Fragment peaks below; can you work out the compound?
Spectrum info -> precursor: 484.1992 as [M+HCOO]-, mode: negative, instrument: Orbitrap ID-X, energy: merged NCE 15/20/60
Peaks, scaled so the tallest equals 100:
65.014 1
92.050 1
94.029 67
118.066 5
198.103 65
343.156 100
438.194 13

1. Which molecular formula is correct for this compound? C26H25N5O2
2. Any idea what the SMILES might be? O=C(Nc1cc(C2CC2)nn1-c1ccccc1)NC(Cn1ccccc1=O)c1ccccc1
